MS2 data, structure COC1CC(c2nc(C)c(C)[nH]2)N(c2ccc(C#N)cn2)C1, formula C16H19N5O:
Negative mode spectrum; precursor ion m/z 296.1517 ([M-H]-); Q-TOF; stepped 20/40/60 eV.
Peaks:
264.125:999[C15H14N5-] 118.041:724[C6H4N3-] 133.077:384[C8H9N2-] 91.031:141[C5H3N2-] 156.056:76[C9H6N3-] 116.025:63[C6H2N3-] 129.045:46[C8H5N2-] 296.152:36[C16H18N5O-]
Ion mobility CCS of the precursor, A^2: 175.4
